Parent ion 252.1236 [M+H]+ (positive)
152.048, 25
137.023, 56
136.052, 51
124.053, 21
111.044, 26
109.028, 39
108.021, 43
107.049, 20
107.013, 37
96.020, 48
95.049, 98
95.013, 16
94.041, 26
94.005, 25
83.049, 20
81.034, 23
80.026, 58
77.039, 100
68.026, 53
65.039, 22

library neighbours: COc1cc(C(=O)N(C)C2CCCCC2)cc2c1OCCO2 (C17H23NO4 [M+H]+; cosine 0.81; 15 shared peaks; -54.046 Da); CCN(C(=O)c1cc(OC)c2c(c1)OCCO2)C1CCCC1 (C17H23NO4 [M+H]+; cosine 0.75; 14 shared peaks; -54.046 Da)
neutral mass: 251.1158
formula: C13H17NO4
precursor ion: C13H18NO4+
smiles: COc1cc(C(=O)NC(C)C)cc2c1OCCO2
name: 8-methoxy-N-(propan-2-yl)-2,3-dihydro-1,4-benzodioxine-6-carboxamide
instrument: Bruker timsTOF Pro 2
collision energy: 60 eV
ccs: 157.5
